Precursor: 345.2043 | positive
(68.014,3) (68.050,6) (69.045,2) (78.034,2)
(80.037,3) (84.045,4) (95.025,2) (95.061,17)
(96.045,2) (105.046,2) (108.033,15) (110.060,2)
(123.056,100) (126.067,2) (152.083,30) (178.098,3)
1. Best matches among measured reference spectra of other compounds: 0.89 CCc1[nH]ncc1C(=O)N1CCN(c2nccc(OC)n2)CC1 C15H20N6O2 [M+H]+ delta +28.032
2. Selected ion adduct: [M+H]+
3. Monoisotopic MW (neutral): 344.1961
4. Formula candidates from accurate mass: C17H24N6O2 (+2.8 ppm), C21H28O4 (-5.0 ppm), C12H24F4N6O (+6.5 ppm); 38 CHNOPSFCl formulas within 10 ppm
5. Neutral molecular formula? C17H24N6O2
6. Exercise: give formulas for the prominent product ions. 152.083 C7H10N3O+; 123.056 C6H7N2O+; 95.061 C5H7N2+
7. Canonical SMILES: CCOc1cc(C)nc(N2CCN(C(=O)c3cn[nH]c3CC)CC2)n1
8. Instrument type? Bruker timsTOF Pro 2
9. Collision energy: 60 eV
10. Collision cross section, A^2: 183.4
